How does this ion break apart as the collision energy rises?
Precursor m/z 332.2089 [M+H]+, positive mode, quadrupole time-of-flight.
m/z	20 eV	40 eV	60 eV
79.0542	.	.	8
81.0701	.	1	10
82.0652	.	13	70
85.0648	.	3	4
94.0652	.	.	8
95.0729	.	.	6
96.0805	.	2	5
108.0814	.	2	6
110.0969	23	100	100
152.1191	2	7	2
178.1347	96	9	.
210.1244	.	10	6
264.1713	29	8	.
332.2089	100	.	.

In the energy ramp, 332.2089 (C17H26N5O2+) starts as the base peak and 110.0969 (C7H12N+) ends as it.
Fragment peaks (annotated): 264.1713 C14H22N3O2+, 178.1347 C10H16N3+, 110.0969 C7H12N+, 82.0652 C5H8N+, 81.0701 C6H9+
Write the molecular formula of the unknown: C17H25N5O2
Propose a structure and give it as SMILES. c1ccnn1CC1CCCCN1Cc1noc(C2CCOCC2)n1
